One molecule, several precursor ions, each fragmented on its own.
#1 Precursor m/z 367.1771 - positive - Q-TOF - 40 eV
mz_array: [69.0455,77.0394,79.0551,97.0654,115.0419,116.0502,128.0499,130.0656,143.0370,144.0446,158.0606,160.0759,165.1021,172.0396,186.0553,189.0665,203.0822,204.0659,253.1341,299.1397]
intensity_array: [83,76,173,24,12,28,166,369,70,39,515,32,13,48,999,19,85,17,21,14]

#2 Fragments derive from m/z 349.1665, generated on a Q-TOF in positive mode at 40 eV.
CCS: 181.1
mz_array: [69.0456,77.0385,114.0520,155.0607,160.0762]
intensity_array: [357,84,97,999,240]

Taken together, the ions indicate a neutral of 366.1698 from 367.1771 as [M+H]+, 366.1698 from 349.1665 as [M+H-H2O]+.
Q: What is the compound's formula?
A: C20H22N4O3
Q: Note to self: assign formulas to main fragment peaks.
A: from the [M+H]+ precursor, 186.0553 C11H8NO2+; 158.0606 C10H8NO+; 130.0656 C9H8N+; 128.0499 C9H6N+; 79.0551 C6H7+
Q: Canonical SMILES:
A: COc1cc(C(=O)NC2CC(Cn3cccn3)CC2O)c2ccccc2n1
Q: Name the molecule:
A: rac-N-[(1R,2R)-2-hydroxy-4-[(1H-pyrazol-1-yl)methyl]cyclopentyl]-2-methoxyquinoline-4-carboxamide
